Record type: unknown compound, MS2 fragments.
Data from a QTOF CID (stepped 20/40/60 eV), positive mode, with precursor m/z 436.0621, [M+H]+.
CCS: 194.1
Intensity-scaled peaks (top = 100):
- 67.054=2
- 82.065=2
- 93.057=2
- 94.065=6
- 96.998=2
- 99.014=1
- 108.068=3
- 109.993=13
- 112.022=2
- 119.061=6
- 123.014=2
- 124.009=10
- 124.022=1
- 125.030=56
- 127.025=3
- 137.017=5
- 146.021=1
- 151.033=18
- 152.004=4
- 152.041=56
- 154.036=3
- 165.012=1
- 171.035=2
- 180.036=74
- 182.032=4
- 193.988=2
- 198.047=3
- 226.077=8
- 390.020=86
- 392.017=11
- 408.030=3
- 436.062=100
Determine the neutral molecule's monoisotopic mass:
435.0534
Give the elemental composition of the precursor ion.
C16H17F3N3O4S2+
Annotate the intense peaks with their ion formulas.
390.020 C14H11F3N3O3S2+; 151.033 C7H7N2S+; 125.030 C6H7NS+
Ion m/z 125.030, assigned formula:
C6H7NS+
What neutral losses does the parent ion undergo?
C2H6O (ethanol) to 390.020
From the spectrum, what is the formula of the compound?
C16H16F3N3O4S2
Number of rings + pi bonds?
9
Functional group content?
ester, aniline nitrogen, sulfonamide, pyridine, thiazole, trifluoromethyl
Resolved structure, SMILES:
CCOC(=O)c1nc2c(s1)N(S(=O)(=O)c1ccc(C(F)(F)F)nc1)CCCC2
